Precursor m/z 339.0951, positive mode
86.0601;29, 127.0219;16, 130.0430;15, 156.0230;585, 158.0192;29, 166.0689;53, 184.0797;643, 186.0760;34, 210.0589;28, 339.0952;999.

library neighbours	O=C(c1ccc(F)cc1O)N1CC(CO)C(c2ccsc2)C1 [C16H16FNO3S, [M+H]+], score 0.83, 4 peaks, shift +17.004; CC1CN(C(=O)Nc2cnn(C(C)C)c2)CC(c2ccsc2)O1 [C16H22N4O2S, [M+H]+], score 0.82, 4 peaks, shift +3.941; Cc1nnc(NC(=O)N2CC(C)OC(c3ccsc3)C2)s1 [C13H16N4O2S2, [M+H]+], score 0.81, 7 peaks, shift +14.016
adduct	[M+H]+
candidate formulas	C14H18N4O2S2 (+2.1 ppm), C9H19ClF3N4O2P (-2.4 ppm), C21H19ClS (-5.3 ppm); 101 CHNOPSFCl formulas within 10 ppm
formula	C14H18N4O2S2
precursor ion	C14H19N4O2S2+
smiles	CCc1nnc(NC(=O)N2CC(C)OC(c3ccsc3)C2)s1
instrument	Bruker timsTOF Pro 2
collision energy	20 eV
ccs	179.7
